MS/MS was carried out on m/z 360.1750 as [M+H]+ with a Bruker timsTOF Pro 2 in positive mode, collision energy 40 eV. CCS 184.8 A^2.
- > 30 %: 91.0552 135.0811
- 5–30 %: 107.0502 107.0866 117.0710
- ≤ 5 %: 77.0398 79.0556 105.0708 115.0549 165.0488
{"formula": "C19H25N3O2S", "name": "N-{1-[(2-ethoxyphenyl)methyl]-3-(4-methyl-1,3-thiazol-2-yl)pyrrolidin-3-yl}acetamide", "smiles": "CCOc1ccccc1CN1CCC(NC(C)=O)(c2nc(C)cs2)C1"}
